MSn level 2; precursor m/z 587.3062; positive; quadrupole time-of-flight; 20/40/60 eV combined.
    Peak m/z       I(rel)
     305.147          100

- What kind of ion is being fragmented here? [2M+Na]+
- Neutral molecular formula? C14H22N2O4
